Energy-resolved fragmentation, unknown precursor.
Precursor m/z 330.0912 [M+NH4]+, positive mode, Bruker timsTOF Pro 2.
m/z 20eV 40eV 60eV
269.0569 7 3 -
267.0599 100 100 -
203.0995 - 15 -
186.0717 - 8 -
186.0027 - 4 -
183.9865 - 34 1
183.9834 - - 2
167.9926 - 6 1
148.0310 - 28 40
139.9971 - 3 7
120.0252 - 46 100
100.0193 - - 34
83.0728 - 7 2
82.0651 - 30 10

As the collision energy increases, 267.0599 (C12H12FN2O2S+) gives way to 120.0252 (C7H3FN+) as the dominant ion.
Fragments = 267.0599 C12H12FN2O2S+, 183.9865 C7H3FNO2S+, 120.0252 C7H3FN+, 82.0651 C5H8N+
Formula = C13H13FN2O4S
Smiles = CC1(C(=O)O)CCCN1S(=O)(=O)c1cccc(F)c1C#N
